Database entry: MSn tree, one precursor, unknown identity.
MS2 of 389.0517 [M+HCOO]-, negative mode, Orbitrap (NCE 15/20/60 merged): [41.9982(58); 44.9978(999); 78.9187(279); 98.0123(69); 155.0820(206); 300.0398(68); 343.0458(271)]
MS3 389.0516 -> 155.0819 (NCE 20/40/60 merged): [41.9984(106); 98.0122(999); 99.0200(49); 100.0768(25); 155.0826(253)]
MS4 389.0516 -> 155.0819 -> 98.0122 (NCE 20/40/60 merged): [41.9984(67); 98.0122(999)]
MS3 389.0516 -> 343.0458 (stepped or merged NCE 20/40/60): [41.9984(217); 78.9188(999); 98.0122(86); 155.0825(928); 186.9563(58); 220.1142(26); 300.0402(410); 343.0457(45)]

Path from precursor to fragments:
C15H19BrFN2O4- -(C8H8BrFO2)-> C7H11N2O2- -(C4H9)-> C3H2N2O2-
C15H19BrFN2O4- -(CH2O2)-> C14H17BrFN2O2-
1. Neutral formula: C14H18BrFN2O2
2. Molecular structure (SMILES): Cc1c(Br)cc(F)cc1C(=O)N(CC(N)=O)CC(C)C
